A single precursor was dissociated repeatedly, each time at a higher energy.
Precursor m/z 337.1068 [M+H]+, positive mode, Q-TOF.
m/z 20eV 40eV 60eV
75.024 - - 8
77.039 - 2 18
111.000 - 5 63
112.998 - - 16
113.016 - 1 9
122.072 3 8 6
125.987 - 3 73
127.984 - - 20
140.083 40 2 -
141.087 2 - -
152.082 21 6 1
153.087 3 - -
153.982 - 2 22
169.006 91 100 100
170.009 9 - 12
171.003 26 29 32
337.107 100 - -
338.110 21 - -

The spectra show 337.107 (C15H18ClN4O3+) as the strongest signal at low energy, with 169.006 (C8H6ClO2+) taking its place at high energy.
- Propose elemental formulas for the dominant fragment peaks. 169.006 C8H6ClO2+; 152.082 C7H10N3O+; 140.083 C6H10N3O+; 111.000 C6H4Cl+; 77.039 C6H5+
- Which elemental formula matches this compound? C15H17ClN4O3
- What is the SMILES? COc1cc(Cl)ccc1C(=O)NCC1CCOC1c1ncn[nH]1
- Compound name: 4-chloro-2-methoxy-N-{[(2S,3S)-2-(1H-1,2,4-triazol-5-yl)oxolan-3-yl]methyl}benzamide
